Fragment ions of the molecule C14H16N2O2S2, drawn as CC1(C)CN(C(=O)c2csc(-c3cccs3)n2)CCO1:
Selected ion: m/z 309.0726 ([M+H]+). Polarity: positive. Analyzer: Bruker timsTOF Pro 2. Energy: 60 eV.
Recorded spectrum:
**Large (30-100%)** 122.007
**Medium (5-30%)** 165.979 [C7H4NS2+], 193.975 [C8H4NOS2+]
**Small (0-5%)** 94.996, 108.999, 110.006, 134.007, 138.968, 192.990 [C8H5N2S2+]
CCS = 169.2
